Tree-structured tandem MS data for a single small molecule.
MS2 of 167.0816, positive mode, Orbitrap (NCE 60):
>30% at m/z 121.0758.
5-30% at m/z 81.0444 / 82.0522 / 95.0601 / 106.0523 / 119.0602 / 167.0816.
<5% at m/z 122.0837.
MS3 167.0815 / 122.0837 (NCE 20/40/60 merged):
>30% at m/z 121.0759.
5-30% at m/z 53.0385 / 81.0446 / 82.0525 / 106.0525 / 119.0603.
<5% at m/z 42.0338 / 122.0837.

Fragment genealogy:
C8H11N2O2+, minus CHO2 gives C7H10N2+
Ionized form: [M+H]+. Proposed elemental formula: C8H10N2O2. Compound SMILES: O=C(O)C1CCn2ccnc2C1.
